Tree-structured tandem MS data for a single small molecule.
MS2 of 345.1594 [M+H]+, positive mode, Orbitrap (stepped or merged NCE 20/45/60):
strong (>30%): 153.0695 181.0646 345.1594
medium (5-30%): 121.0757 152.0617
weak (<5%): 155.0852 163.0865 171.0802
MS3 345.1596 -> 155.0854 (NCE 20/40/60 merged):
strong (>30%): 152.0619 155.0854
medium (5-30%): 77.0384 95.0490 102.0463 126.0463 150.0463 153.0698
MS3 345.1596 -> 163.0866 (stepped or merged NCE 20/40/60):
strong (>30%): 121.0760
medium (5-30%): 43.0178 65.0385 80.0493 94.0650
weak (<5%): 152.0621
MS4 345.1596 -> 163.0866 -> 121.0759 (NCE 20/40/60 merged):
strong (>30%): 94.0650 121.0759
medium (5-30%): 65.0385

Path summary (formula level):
C22H21N2O2+ -(C10H10N2O2)-> C12H11+
C22H21N2O2+ -(C13H10O)-> C9H11N2O+ -(C2H2O)-> C7H9N2+
Formula: C22H20N2O2
Smiles: CC(=O)N(C)c1ccc(NC(=O)c2ccc(-c3ccccc3)cc2)cc1
